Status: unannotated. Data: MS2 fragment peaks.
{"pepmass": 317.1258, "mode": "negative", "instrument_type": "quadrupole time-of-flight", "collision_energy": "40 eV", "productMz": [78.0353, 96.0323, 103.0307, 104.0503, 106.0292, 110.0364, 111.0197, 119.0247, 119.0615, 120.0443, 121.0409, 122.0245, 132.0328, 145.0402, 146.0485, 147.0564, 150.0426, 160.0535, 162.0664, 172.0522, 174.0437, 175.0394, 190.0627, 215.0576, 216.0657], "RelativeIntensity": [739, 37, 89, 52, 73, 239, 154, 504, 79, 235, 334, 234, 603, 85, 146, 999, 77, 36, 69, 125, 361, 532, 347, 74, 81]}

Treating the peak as [M-H]- leaves a neutral of 317.1258 + 1.0073 = 318.1331 Da.
Filtering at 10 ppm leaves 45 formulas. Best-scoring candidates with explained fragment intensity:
C15H18N4O4 +0.9 ppm, 100%
C9H19N8O3P +4.1 ppm, 98%
C13H15FN8O -6.9 ppm, 100%
Equal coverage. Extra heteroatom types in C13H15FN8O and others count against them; C15H18N4O4 stands (+0.9 ppm, RDBE 9).
Main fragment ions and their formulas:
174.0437 C9H6N2O2-, loss of C6H11N2O2
147.0564 C8H7N2O-, loss of C7H10N2O3
132.0328 C7H4N2O-, loss of C8H13N2O3
119.0247 C6H3N2O-, loss of C9H14N2O3
78.0353 C5H4N-, loss of C10H13N3O4
Product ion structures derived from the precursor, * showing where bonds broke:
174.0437 *C(=O)c1cc(C(=O)NC(*)C)ccn1
147.0564 *c1cc(C(=O)NC(*)C)ccn1
119.0247 *NC(=O)c1ccnc(*)c1
78.0353 *c1ccnc(*)c1
Identity: 4-{[1-(3-tert-butyl-1,2,4-oxadiazol-5-yl)ethyl]carbamoyl}pyridine-2-carboxylic acid, C15H18N4O4, structure CC(NC(=O)c1ccnc(C(=O)O)c1)c1nc(C(C)(C)C)no1.
